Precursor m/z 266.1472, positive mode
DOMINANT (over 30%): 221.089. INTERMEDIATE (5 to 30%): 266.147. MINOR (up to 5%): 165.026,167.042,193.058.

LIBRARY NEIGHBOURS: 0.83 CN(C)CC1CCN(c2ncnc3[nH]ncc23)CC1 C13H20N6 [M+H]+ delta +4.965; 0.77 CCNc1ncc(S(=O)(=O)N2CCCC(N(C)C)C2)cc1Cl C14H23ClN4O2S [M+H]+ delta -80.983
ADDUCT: [M+H]+
NEUTRAL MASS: 265.1391
CANDIDATE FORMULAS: C11H18F3N3O (-1.0 ppm), C14H17F2N3 (+3.3 ppm), C8H19N5O5 (+4.9 ppm), C8H20ClN7O (-7.0 ppm); 10 CHNOPSFCl formulas within 10 ppm
FORMULA: C14H17F2N3
GROUPS: tertiary amine; aniline nitrogen; nitrile; benzene ring; piperidine; aryl fluoride
SMILES: Fc1cc(C#N)cc(F)c1N1CCC(N(C)C)CC1
NAME: 4-[4-(dimethylamino)piperidin-1-yl]-3,5-difluorobenzonitrile
INSTRUMENT: Bruker timsTOF Pro 2
COLLISION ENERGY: 20 eV
